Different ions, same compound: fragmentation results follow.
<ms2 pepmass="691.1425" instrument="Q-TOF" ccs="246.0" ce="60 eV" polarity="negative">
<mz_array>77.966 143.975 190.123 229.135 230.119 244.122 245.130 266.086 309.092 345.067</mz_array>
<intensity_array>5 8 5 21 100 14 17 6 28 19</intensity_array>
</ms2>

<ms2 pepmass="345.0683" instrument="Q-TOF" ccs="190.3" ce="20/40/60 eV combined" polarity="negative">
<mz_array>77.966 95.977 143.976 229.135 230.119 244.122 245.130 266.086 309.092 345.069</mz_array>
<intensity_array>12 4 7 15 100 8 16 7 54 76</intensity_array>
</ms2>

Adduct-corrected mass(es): 346.0749 from 691.1425 as [2M-H]-; 346.0756 from 345.0683 as [M-H]-.
Write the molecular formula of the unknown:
C14H19ClN2O4S
Q: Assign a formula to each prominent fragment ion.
from the [M-H]- precursor, 309.092 C14H17N2O4S-; 266.086 C13H16NO3S-; 230.119 C14H16NO2-; 143.976 C4H2NO3S-; 77.966 NO2S-
Structure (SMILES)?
CC(NC(=O)c1cc(S(N)(=O)=O)c(Cl)o1)C1CC2CCC1C2
